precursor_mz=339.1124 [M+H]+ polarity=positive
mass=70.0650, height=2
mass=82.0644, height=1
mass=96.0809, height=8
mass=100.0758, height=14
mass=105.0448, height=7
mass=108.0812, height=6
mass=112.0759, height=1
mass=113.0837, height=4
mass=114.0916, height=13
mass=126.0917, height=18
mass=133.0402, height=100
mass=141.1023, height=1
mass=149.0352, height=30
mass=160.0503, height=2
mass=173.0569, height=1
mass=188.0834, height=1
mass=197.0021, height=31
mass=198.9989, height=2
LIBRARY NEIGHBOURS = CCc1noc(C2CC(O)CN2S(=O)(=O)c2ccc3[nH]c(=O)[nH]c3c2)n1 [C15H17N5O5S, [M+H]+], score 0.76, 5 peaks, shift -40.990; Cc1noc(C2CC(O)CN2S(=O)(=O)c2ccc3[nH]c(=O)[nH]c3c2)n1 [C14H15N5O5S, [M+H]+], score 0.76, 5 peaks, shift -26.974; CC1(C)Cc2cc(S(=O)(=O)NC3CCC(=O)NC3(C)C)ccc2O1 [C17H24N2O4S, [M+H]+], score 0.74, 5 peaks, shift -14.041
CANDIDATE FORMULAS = C14H18N4O4S (+0.7 ppm), C16H19ClF4O (-2.8 ppm), C9H13F3N8O3 (-3.4 ppm), C21H19ClO2 (-6.6 ppm); 82 CHNOPSFCl formulas within 10 ppm
FORMULA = C14H18N4O4S
PRECURSOR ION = C14H19N4O4S+
FRAGMENTS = 197.0021 C7H5N2O3S+, 133.0402 C7H5N2O+, 126.0917 C7H12NO+
SMILES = O=c1[nH]c2ccc(S(=O)(=O)N3CC(N4CCC(O)C4)C3)cc2[nH]1
INSTRUMENT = Bruker timsTOF Pro 2
COLLISION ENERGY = 40 eV
CCS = 181.0
